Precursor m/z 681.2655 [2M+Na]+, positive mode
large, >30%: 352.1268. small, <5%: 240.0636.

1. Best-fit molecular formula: C17H19N3O4
2. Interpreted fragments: 352.1268 C17H19N3NaO4+
3. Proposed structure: COc1cccc2c(C)c(C(=O)N3CC(N4CCNC4=O)C3)oc12
4. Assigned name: 1-[1-(7-methoxy-3-methyl-1-benzofuran-2-carbonyl)azetidin-3-yl]imidazolidin-2-one
5. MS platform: Bruker timsTOF Pro 2
6. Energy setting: stepped 20/40/60 eV
7. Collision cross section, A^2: 243.2
